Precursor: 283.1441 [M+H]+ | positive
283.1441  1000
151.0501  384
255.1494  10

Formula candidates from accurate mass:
C17H18N2O2 (0.0 ppm), C8H20FN6O2P (-0.4 ppm), C9H20ClFN6O (-1.0 ppm), C7H16F2N8O2 (+1.4 ppm), C10H18N8S (-2.4 ppm); 12 CHNOPSFCl formulas within 5 ppm
Predicted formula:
C17H18N2O2
Best-matching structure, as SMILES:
COc1ccc(NC(=O)C(c2ccccc2)C2CC2)cn1
Instrument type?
Orbitrap ID-X
Collision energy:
NCE 20%
